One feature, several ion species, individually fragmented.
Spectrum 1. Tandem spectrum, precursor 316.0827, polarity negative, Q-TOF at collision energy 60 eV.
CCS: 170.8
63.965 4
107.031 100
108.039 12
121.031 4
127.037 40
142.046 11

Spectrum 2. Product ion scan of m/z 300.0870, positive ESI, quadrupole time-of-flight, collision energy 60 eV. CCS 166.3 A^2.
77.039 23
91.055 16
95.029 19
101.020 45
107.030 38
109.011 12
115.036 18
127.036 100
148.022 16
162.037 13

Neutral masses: 317.0900 from 316.0827 as [M-H]-; 317.0903 from 300.0870 as [M+H-H2O]+.
Question: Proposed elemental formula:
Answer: C14H17F2NO3S
Question: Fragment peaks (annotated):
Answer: from the [M+H-H2O]+ precursor, 127.036 C7H5F2+, 115.036 C6H5F2+, 95.029 C6H4F+, 77.039 C6H5+
Question: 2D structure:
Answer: Cc1cc(F)c(S(=O)(=O)NCC2CC3CCC2O3)cc1F
Question: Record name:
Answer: 2,5-difluoro-4-methyl-N-({7-oxabicyclo[2.2.1]heptan-2-yl}methyl)benzene-1-sulfonamide
